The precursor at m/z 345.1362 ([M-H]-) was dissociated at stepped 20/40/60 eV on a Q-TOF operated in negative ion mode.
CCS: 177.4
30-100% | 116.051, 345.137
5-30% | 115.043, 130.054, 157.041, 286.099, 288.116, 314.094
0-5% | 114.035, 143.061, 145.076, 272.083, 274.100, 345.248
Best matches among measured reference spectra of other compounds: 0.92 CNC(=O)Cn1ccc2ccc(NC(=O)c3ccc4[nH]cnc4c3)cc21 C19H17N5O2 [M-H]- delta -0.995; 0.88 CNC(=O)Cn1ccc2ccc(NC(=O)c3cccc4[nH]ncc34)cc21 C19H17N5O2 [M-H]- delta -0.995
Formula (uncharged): C20H18N4O2
Annotate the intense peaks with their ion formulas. 314.094 C19H12N3O2-; 288.116 C18H14N3O-; 286.099 C18H12N3O-; 157.041 C9H5N2O-; 143.061 C9H7N2-; 130.054 C8H6N2-; 116.051 C8H6N-; 115.043 C8H5N-
Identify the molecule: N-{1-[(methylcarbamoyl)methyl]-1H-indol-6-yl}-1H-indole-6-carboxamide
Structure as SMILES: CNC(=O)Cn1ccc2ccc(NC(=O)c3ccc4cc[nH]c4c3)cc21
